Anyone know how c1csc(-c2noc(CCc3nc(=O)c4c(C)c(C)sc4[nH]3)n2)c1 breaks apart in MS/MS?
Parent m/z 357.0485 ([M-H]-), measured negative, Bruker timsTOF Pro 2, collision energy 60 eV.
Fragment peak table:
dominant, >30% at m/z 123.002 [C5H3N2S-]	191.028 [C9H7N2OS-]	193.044 [C9H9N2OS-]	203.029	205.045 [C10H9N2OS-].
intermediate, 5-30% at m/z 107.991	109.011	124.022	150.038	151.010	152.017	164.005 [C7H4N2OS-]	179.029 [C8H7N2OS-]	192.036 [C9H8N2OS-]	232.056.
minor, <5% at m/z 150.003 [C7H4NOS-]	177.014 [C8H5N2OS-]	178.020 [C8H6N2OS-]	190.021 [C9H6N2OS-]	218.040.
CCS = 191.8
